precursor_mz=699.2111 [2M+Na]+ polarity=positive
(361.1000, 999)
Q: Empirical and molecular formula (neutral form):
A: C14H13F3N6O
Q: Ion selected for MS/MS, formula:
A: C28H26F6N12NaO2+
Q: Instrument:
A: Bruker timsTOF Pro 2
Q: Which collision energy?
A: 40 eV
Q: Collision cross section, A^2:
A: 260.8
